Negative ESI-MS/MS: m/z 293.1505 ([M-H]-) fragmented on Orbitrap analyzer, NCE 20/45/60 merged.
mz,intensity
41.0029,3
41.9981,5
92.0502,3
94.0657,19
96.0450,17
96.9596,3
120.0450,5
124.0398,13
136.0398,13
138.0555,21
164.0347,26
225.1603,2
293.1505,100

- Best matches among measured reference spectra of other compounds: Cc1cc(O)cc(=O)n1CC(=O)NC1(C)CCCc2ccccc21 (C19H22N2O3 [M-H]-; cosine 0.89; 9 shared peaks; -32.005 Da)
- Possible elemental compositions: C15H22N2O4 (-0.6 ppm), C10H23ClN6O2 (+2.3 ppm), C12H23FN2O5 (-4.5 ppm); 10 CHNOPSFCl formulas within 5 ppm
- Best-fit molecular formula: C15H22N2O4
- Annotate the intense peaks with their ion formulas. 164.0347 C8H6NO3-; 138.0555 C7H8NO2-; 124.0398 C6H6NO2-; 96.0450 C5H6NO-; 94.0657 C6H8N-
- What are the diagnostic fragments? 41.9981 = cyanate
- Elucidated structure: CCC1(NC(=O)Cn2c(C)cc(O)cc2=O)CCOCC1
